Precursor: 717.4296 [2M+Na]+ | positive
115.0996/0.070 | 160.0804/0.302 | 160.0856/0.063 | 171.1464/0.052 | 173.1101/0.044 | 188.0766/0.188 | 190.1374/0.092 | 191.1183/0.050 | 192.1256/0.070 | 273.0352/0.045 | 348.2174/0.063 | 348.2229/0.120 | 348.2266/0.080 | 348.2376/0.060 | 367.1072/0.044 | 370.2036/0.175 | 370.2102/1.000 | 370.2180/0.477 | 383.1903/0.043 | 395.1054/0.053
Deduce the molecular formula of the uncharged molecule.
C19H29N3O3
Formula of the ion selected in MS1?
C38H58N6NaO6+
Fragment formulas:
370.2102 C19H29N3NaO3+, 191.1183 C11H15N2O+, 160.0856 C7H11N3Na+
What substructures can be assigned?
amide, pyrazole
Please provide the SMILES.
C1(NC(=O)c2cn(C)nc2C2CCCCC2)CCOC2(CCOC2)C1
Instrument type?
Bruker timsTOF Pro 2
Energy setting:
60 eV
CCS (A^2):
265.3
